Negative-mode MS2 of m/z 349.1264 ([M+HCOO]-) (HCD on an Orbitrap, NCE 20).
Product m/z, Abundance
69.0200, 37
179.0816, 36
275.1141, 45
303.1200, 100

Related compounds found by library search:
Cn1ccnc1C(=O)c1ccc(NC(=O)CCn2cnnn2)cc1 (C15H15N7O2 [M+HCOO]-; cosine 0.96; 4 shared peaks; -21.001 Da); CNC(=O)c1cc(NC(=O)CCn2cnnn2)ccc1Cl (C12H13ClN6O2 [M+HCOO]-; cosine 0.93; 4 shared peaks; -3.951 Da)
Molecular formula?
C13H16N6O3
Main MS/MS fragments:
303.1200 C13H15N6O3-; 69.0200 CHN4-
In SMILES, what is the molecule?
COc1ccc(NC(C)=O)cc1NC(=O)CCn1cnnn1
